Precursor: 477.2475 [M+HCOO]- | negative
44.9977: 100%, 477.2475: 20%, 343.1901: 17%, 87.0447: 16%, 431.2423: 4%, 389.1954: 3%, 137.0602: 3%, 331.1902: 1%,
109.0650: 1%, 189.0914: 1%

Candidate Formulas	C23H35F3O4 (+1.3 ppm), C19H37N4O5P (-2.0 ppm), C13H37ClN10O2S (-4.0 ppm), C25H36O6 (-4.4 ppm); 46 CHNOPSFCl formulas within 5 ppm
Formula	C25H36O6
Fragments	431.2423 C25H35O6-; 389.1954 C22H29O6-; 343.1901 C21H27O4-; 87.0447 C4H7O2-; 44.9977 CHO2-
Class	Lipids and lipid-like molecules > Steroids and steroid derivatives > Hydroxysteroids
Smiles	CCCC(=O)OC1(C(=O)CO)CCC2C3CCC4=CC(=O)CCC4(C)C3C(O)CC21C
Name	hydrocortisone butyrate
Instrument	Orbitrap ID-X, MSn scans merged into one pseudo-MS2
Collision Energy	merged NCE 15/20/40/60
